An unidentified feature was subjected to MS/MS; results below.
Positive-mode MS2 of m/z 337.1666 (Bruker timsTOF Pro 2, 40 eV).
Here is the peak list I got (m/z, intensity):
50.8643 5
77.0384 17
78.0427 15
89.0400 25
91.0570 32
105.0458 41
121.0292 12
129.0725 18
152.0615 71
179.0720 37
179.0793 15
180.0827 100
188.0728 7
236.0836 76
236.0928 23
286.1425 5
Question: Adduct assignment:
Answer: [M+H]+
Question: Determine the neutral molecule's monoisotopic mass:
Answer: 336.1586
Question: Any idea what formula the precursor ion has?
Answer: C19H21N4O2+
Question: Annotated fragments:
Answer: 236.0836 C14H10N3O+, 180.0827 C13H10N+, 89.0400 C7H5+, 77.0384 C6H5+
Question: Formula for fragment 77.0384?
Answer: C6H5+
Question: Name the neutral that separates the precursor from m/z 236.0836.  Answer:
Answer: C5H11NO
Question: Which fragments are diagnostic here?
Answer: 77.0384 = phenyl
Question: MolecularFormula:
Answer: C19H20N4O2
Question: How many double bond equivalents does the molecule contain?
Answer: 12
Question: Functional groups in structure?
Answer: amide, benzene ring
Question: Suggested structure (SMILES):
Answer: O=C(NC1CCOCC1)c1ccc(Cn2nnc3ccccc32)cc1
Question: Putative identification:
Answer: 4-[(1H-1,2,3-benzotriazol-1-yl)methyl]-N-(oxan-4-yl)benzamide
